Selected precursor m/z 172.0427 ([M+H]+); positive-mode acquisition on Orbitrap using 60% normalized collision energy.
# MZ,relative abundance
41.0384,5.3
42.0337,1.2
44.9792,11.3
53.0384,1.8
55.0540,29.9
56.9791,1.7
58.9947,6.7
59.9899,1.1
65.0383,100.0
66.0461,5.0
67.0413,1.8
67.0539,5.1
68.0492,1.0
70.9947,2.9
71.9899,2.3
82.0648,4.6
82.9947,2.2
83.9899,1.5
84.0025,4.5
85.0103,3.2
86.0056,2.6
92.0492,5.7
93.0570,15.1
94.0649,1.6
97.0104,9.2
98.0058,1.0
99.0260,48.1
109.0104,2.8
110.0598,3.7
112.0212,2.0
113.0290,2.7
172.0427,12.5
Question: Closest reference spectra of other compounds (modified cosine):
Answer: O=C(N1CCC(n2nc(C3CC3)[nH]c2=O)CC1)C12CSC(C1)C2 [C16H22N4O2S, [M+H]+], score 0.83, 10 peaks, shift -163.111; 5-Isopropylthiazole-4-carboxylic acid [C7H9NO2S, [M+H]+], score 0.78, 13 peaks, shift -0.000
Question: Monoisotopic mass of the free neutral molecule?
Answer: 171.0354
Question: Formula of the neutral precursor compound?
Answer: C7H9NO2S
Question: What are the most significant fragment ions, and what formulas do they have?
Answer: 97.0104 C5H5S+; 41.0384 C3H5+
Question: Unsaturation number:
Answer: 4
Question: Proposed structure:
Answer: CC(C)c1csc(C(=O)O)n1
Question: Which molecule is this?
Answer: 4-ISOPROPYLTHIAZOLE-2-CARBOXYLIC ACID
